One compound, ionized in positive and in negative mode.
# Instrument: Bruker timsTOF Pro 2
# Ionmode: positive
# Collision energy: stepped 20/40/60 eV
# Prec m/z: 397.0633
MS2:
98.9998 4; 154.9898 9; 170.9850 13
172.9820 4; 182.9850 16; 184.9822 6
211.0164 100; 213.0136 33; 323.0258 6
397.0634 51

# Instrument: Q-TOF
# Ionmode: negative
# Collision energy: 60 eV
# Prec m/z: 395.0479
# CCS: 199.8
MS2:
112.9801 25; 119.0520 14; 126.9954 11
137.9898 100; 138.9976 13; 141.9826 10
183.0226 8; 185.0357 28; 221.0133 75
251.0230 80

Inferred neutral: 396.0560 from 397.0633 as [M+H]+, 396.0552 from 395.0479 as [M-H]-
What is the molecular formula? C17H17ClN2O5S
Product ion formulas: from the [M-H]- precursor, 183.0226 C7H7N2O2S-; 138.9976 C5H3N2OS-; 137.9898 C5H2N2OS-; 126.9954 C6H4ClO-; 112.9801 C5H2ClO-
Connectivity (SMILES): C1CCOc2cc(C(=O)Nc3nc(CC(=O)OCC)cs3)cc(Cl)c2O1
What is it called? ethyl 2-[2-(9-chloro-3,4-dihydro-2H-1,5-benzodioxepine-7-amido)-1,3-thiazol-4-yl]acetate
